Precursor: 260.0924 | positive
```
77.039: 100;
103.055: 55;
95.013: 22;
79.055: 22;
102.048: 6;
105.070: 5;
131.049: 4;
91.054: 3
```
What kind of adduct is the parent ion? [M+H]+
Neutral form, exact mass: 259.0845
Determine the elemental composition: C14H13NO4
Write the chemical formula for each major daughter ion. 131.049 C9H7O+; 105.070 C8H9+; 103.055 C8H7+; 102.048 C8H6+; 95.013 C5H3O2+; 79.055 C6H7+; 77.039 C6H5+
Which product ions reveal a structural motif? 91.054 = benzyl/tropylium; 77.039 = phenyl
What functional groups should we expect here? carboxylic acid; amide; benzene ring; furan
Tentative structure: C(=O)(NCCc1ccc(C(=O)O)cc1)c1ccoc1
Give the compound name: 4-{2-[(furan-3-yl)formamido]ethyl}benzoic acid
Instrument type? Bruker timsTOF Pro 2
Energy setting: 60 eV
CCS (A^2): 159.7
